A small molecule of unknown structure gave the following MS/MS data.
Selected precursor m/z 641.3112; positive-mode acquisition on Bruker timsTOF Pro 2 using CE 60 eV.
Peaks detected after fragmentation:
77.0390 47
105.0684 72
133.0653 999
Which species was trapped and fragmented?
[2M+H]+
Give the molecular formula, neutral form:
C20H20N2O2
Please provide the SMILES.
N1C(=O)C2(CCN(C(=O)c3ccc(CC)cc3)C2)c2ccccc21
